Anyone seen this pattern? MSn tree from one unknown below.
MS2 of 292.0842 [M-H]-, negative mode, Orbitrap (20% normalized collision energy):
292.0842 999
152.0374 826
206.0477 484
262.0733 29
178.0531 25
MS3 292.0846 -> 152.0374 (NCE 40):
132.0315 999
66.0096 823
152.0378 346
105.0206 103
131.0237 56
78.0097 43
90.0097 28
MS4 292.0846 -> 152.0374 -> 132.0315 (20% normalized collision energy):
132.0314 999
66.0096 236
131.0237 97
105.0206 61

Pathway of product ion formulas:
C12H11FN5O3- -(C7H8O3)-> C5H3FN5- -(FH)-> C5H2N5-
FORMULA	C12H12FN5O3
SMILES	C#CC1(CO)OC(n2cnc3c(N)nc(F)nc32)CC1O
NAME	Islatravir
